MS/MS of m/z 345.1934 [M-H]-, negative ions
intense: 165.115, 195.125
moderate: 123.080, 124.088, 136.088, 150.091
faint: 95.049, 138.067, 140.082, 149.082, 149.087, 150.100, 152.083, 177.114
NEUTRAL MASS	346.2005
FORMULA	C18H26N4O3
SMILES	CCCc1n[nH]c(C2CN(C(=O)C(C)c3cc(C)oc3C)CCO2)n1
INSTRUMENT	Bruker timsTOF Pro 2
COLLISION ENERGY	40 eV
CCS	189.4
